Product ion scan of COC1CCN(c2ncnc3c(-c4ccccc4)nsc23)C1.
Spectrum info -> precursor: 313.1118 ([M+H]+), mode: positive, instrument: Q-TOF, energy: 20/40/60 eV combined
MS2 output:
104.050:2 111.001:2 138.012:11[C5H4N3S+] 178.044:3 212.028:4[C11H6N3S+] 214.043:4[C11H8N3S+] 241.055:10[C12H9N4S+] 243.048:3 253.054:10[C13H9N4S+] 254.052:5 264.059:3[C15H10N3S+] 269.050:7[C13H9N4OS+] 270.056:4[C13H10N4OS+] 281.086:13[C15H13N4S+] 285.081:9[C14H13N4OS+] 313.113:100[C16H17N4OS+]
